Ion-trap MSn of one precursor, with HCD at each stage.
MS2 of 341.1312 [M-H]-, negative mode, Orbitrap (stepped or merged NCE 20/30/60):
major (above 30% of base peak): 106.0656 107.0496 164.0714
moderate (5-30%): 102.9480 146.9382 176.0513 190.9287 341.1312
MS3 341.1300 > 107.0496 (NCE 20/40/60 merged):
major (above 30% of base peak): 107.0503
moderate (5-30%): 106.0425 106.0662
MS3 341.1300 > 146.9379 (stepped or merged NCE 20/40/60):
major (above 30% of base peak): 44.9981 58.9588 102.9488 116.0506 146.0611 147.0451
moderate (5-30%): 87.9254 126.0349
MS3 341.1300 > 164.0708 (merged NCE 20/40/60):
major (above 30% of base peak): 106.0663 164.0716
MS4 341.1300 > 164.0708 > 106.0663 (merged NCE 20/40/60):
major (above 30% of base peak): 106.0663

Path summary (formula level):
C19H18FN2O3- -(C12H11FN2O2)-> C7H7O-
C19H18FN2O3- -(C10H8FNO)-> C9H10NO2- -(C2H2O2)-> C7H8N-
formula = C19H19FN2O3
smiles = Cc1ccccc1OCC(=O)NC1CC(=O)N(c2ccc(F)cc2)C1
